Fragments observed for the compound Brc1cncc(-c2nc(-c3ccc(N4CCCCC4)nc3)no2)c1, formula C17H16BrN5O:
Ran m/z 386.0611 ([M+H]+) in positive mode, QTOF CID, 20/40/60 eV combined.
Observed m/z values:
M/Z: 148.051; 155.944; 183.940; 204.113; 329.999; 386.062
Relative intensity: 26; 10; 10; 22; 15; 100
annotation: C7H6N3O+; C5H3BrN+; -; -; C13H9BrN5O+; C17H17BrN5O+
CCS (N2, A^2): 190.5
